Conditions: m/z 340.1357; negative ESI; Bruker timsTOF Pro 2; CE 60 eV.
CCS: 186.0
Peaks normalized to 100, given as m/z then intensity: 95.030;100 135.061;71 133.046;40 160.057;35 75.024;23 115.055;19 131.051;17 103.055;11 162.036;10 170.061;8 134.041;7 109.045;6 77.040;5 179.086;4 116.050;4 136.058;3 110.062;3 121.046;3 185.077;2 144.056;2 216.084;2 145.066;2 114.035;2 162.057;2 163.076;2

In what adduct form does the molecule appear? [M-H]-. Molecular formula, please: C20H20FNO3. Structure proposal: O=C(O)c1ccc(CCC(=O)N2CCCC2c2cccc(F)c2)cc1.
